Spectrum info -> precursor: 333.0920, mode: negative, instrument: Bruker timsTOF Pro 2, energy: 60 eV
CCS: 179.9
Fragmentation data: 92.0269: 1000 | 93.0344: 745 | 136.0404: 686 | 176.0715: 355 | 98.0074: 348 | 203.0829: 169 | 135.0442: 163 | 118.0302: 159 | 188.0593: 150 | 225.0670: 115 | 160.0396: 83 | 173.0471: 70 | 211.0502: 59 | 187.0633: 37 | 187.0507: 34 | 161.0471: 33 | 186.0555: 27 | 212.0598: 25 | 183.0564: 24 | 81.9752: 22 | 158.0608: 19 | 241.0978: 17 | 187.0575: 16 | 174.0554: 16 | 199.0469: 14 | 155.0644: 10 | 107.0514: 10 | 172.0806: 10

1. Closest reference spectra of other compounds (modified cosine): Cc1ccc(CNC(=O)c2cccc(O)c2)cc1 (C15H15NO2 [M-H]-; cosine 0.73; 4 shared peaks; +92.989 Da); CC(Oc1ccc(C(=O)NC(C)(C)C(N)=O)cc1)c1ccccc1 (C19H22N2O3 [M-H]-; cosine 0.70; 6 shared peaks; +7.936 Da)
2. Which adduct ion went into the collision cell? [M-H]-
3. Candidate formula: C16H18N2O4S
4. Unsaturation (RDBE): 9
5. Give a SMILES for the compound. Cc1cnc(C(C)(C)NC(=O)c2cccc(OCC(=O)O)c2)s1
6. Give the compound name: 2-(3-{[2-(5-methyl-1,3-thiazol-2-yl)propan-2-yl]carbamoyl}phenoxy)acetic acid
